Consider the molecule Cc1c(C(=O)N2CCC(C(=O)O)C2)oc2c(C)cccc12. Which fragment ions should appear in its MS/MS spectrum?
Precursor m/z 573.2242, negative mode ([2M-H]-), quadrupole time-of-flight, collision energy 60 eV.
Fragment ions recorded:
117.070,223 / 145.066,999 / 242.119,198 / 286.108,285
Collision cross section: 274.4
